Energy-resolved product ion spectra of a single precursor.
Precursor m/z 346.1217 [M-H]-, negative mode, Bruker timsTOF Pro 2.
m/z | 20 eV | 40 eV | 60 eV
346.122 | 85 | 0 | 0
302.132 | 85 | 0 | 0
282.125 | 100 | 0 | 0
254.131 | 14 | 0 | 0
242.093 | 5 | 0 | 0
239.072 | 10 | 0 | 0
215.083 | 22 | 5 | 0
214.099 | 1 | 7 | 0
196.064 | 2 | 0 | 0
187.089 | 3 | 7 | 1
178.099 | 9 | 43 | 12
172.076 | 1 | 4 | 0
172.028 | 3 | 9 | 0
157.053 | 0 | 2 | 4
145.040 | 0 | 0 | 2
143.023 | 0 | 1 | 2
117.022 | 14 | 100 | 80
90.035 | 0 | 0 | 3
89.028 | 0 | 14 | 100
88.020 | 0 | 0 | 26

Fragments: 302.132 C16H17FN3O2-; 178.099 C9H12N3O-; 117.022 C7H3NO-
Formula: C17H18FN3O4
Smiles: CC(C)C(NC(=O)c1ccc(C(=O)O)cc1F)c1nc(C2CC2)no1
